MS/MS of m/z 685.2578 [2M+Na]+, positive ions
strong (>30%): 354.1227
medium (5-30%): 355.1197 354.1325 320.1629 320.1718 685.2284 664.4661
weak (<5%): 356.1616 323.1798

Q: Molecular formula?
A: C17H18FN3O3
Q: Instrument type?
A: Bruker timsTOF Pro 2
Q: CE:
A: stepped 20/40/60 eV
